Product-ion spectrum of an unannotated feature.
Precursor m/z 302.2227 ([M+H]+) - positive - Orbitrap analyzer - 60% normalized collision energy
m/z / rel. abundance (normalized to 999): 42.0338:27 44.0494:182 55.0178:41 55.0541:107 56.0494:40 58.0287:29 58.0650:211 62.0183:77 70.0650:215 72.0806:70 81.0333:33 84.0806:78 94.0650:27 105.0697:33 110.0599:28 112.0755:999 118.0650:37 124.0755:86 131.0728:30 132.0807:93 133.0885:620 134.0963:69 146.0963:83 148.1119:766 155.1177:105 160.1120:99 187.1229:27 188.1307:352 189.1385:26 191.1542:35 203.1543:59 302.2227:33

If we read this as [M+H]+, the neutral should be 302.2227 - 1.0073 = 301.2154 Da.
How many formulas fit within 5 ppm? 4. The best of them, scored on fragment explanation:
C18H27N3O 0.0 ppm, 98%
C8H25F2N9O +1.4 ppm, 28%
C15H28FN3O2 -3.8 ppm, 49%
C13H27F4N3 +4.4 ppm, 10%
C18H27N3O explains the most fragment signal, so it is taken as the formula (0.0 ppm, 7 rings plus double bonds).
Diagnostic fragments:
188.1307 C12H16N2+, loss of C6H12NO
148.1119 C10H14N+, loss of C8H14N2O
133.0885 C9H11N+, loss of C9H17N2O
112.0755 C6H10NO+, loss of C12H18N2
70.0650 C4H8N+, loss of C14H20N2O; pyrrolinium (proline/pyrrolidine immonium)
58.0650 C3H8N+, loss of C15H20N2O
44.0494 C2H6N+, loss of C16H22N2O
Which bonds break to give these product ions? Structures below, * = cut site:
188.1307 *N1CCN(c2cccc(C)c2C)CC1
112.0755 *CC1CC(=O)N(C)C1
The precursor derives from 4-{[4-(2,3-dimethylphenyl)piperazin-1-yl]methyl}-1-methylpyrrolidin-2-one (C18H27N3O), SMILES Cc1cccc(N2CCN(CC3CC(=O)N(C)C3)CC2)c1C.
